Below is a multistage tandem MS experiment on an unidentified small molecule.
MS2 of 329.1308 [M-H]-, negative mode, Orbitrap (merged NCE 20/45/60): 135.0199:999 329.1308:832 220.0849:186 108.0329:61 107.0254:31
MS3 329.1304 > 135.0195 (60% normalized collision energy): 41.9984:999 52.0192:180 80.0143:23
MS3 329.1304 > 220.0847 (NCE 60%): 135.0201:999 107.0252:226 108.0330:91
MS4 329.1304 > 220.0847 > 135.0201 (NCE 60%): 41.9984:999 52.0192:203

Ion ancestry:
C18H18FN2O3- -(C12H15FO)-> C6H3N2O2-
C18H18FN2O3- -(C7H6F)-> C11H12N2O3- -(C5H9O)-> C6H3N2O2-
Formula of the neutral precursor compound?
C18H19FN2O3
Elucidated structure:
O=C(Nc1ccc(=O)n(Cc2cccc(F)c2)c1)C1CCCOC1
